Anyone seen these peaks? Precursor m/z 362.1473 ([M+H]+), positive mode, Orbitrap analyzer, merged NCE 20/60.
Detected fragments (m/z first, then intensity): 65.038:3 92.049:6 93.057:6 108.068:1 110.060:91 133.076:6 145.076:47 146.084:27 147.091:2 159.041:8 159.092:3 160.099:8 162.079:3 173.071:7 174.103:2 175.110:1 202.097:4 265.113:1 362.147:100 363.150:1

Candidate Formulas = C19H18F3N3O (-0.5 ppm), C13H20FN5O6 (+0.7 ppm), C15H24ClN3O5 (-1.2 ppm), C14H27ClF2NO3P (+4.2 ppm); 38 CHNOPSFCl formulas within 5 ppm
Formula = C19H18F3N3O
Smiles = Cc1ccn2c(C(=O)N(C)Cc3cccc(C(F)(F)F)c3)c(C)nc2c1
Name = N,2,7-trimethyl-N-[3-(trifluoromethyl)benzyl]imidazo[1,2-a]pyridine-3-carboxamide
